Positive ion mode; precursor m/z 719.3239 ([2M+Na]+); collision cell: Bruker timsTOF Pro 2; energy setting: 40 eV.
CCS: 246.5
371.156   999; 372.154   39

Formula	C16H23F3N2O3
